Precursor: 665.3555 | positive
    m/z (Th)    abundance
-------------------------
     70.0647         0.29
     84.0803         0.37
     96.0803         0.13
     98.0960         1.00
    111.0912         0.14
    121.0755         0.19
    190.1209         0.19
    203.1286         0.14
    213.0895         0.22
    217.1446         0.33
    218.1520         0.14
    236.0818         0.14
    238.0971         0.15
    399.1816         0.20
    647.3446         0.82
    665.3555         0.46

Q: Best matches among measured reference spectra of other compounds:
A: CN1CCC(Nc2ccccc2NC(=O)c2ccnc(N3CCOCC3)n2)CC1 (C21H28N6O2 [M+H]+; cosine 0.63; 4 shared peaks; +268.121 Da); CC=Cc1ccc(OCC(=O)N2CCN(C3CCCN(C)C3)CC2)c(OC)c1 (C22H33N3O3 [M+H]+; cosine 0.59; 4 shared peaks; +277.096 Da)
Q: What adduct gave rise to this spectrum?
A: [M+H]+
Q: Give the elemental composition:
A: C37H44N8O4
Q: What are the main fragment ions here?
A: 647.3446 C37H43N8O3+, 98.0960 C6H12N+, 84.0803 C5H10N+
Q: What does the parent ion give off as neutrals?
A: H2O (water) to 647.3446
Q: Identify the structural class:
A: Organoheterocyclic compounds > Diazinanes > Piperazines
Q: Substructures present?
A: lactam, alcohol, tertiary amine, pyridine, piperazine
Q: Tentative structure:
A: C1(N2CCN(c3ccc(Nc4cc(-c5ccnc(N6CCn7c(cc8c7CC(C)(C)C8)C6=O)c5CO)cn(C)c4=O)nc3)C(C)C2)COC1
Q: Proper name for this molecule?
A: Fenebrutinib
Q: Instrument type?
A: Orbitrap ID-X
Q: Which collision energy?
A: NCE 20/30/60 merged
